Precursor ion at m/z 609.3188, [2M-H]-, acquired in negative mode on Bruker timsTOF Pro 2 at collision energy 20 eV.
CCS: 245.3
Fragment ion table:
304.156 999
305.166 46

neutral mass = 305.1627
formula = C17H23NO4
